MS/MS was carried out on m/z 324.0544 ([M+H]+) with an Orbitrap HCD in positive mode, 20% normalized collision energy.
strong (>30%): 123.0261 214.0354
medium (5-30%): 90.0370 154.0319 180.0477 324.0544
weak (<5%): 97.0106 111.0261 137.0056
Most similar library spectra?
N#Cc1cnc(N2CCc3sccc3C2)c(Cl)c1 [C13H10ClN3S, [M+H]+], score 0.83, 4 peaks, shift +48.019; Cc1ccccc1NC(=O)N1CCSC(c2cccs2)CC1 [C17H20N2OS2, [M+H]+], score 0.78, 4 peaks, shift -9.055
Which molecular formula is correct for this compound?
C15H17NOS3
Annotate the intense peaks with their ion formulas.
214.0354 C9H12NOS2+; 180.0477 C9H10NOS+; 154.0319 C7H8NOS+; 123.0261 C7H7S+; 90.0370 C3H8NS+
Precursor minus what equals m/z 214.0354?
C6H6S
SMILES:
O=C(Cc1cccs1)N1CCSC(c2cccs2)CC1
